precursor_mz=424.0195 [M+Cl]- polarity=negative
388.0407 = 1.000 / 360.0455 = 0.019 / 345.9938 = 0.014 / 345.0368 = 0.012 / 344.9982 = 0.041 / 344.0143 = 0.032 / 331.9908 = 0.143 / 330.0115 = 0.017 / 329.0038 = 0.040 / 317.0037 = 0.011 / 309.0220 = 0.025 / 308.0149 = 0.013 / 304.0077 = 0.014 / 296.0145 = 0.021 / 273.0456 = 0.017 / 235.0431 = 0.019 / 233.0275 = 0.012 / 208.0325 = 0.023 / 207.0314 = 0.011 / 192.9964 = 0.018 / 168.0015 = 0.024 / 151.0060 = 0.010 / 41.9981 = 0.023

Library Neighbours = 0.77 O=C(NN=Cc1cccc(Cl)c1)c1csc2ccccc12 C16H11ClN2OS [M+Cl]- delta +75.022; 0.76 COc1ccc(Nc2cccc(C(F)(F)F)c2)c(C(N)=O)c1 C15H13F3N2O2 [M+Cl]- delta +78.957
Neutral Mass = 389.0498
Candidate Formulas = C20H12ClN5S (-0.2 ppm), C19H14Cl2FN3O (+0.8 ppm), C12H7F4N7O4 (+1.4 ppm), C17H18ClF2NOS2 (+3.7 ppm); 99 CHNOPSFCl formulas within 5 ppm
Formula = C19H14Cl2FN3O
Fragments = 388.0407 C19H13Cl2FN3O-, 329.0038 C17H8Cl2FN2-
Neutral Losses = ClH (hydrogen chloride) to 388.0407
Smiles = CC1Cc2c([nH]c3cc(Cl)c(F)cc23)C2(N1)C(=O)Nc1ccc(Cl)cc12
Name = Cipargamin
Instrument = Orbitrap ID-X
Collision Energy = stepped or merged NCE 15/20/60
